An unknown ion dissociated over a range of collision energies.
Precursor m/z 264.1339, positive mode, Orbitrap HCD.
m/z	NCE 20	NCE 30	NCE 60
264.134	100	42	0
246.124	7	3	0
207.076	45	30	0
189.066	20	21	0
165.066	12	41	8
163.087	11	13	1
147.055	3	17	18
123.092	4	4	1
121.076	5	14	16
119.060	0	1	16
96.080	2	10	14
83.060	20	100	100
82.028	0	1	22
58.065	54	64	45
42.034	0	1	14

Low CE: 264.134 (C13H18N3O3+) most intense. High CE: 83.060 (C4H7N2+) most intense.
Name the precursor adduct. [M+H]+. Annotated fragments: 207.076 C10H11N2O3+; 189.066 C10H9N2O2+; 165.066 C8H9N2O2+; 163.087 C9H11N2O+; 147.055 C8H7N2O+; 121.076 C7H9N2+; 119.060 C7H7N2+; 96.080 C6H10N+. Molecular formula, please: C13H17N3O3. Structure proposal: Cn1nccc1C1C(C(=O)O)CCC(=O)N1C1CC1.
